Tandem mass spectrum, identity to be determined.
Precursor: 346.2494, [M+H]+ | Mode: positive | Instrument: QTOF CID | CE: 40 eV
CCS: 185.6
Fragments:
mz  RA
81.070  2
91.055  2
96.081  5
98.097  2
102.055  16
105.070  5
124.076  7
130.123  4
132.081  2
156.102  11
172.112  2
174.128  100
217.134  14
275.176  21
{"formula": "C20H31N3O2", "smiles": "COCC1CCCN(C(=O)NC(CN2CCCC2)c2ccccc2)C1"}
